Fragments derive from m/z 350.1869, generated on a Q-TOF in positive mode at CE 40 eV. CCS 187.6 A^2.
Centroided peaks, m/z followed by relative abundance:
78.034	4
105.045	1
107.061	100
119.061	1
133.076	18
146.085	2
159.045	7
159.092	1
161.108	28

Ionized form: [M+H]+. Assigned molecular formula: C21H23N3O2. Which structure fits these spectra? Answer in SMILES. c1cccc2oc(C(=O)N(C)C3CCN(c4ccccn4)CC3)c(C)c12.
